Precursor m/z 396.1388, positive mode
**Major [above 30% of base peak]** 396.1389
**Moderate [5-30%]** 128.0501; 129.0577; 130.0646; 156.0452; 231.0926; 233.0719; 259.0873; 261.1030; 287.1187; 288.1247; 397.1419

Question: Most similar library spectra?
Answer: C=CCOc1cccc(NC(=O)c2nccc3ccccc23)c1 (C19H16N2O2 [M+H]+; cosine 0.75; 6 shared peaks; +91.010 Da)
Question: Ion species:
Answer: [M+H]+
Question: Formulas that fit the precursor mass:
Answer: C21H21N3O3S (+2.9 ppm), C14H18FN9O2S (+6.8 ppm), C18H23Cl2N5O (+9.0 ppm); 136 CHNOPSFCl formulas within 10 ppm
Question: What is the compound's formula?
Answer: C21H21N3O3S
Question: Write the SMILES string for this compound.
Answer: c12ccccc1nccc2C(=O)N1CCCc2ccc(S(=O)(=O)N(C)C)cc21
Question: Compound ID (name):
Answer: N,N-dimethyl-1-(quinoline-4-carbonyl)-1,2,3,4-tetrahydroquinoline-7-sulfonamide
Question: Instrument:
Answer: Bruker timsTOF Pro 2
Question: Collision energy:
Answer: 20/40/60 eV combined
Question: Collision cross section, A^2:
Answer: 185.0
